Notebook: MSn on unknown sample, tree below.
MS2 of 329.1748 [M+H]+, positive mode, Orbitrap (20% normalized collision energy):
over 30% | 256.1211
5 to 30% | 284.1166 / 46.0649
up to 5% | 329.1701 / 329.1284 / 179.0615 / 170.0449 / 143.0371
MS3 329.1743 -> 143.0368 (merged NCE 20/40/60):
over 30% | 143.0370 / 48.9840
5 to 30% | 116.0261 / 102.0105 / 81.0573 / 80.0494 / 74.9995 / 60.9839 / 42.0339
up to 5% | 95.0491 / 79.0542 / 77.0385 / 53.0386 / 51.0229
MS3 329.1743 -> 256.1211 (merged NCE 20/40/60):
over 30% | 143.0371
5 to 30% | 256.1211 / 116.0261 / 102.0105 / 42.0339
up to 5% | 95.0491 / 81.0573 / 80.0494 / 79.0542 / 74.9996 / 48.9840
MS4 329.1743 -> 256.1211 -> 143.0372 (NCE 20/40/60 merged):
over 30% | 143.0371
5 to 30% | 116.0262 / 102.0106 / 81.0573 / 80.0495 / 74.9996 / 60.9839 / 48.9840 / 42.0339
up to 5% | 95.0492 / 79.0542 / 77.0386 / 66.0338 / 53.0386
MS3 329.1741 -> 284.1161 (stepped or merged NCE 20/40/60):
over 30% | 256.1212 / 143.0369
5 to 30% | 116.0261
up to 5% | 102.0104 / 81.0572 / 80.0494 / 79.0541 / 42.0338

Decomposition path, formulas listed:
C15H26ClN4O2+ -(C9H18N2O2)-> C6H8ClN2+
C15H26ClN4O2+ -(C3H7NO)-> C12H19ClN3O+ -(C6H11NO)-> C6H8ClN2+
C15H26ClN4O2+ -(C2H7N)-> C13H19ClN3O2+
formula: C15H25ClN4O2
smiles: Cc1nn(CC(=O)NC(CC(C)C)C(=O)N(C)C)c(C)c1Cl
